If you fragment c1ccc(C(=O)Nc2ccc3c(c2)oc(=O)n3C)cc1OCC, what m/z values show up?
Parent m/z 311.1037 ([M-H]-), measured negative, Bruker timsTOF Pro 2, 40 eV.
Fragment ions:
# over 30%
92.0275 [C6H4O-],175.0151 [C8H3N2O3-]
# 5 to 30%
161.0360 [C8H5N2O2-],282.0654 [C15H10N2O4-],296.0806 [C16H12N2O4-]
# up to 5%
119.0247 [C6H3N2O-],239.0462 [C13H7N2O3-],253.0609 [C14H9N2O3-],267.0416 [C14H7N2O4-],281.0567 [C15H9N2O4-]
CCS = 180.3
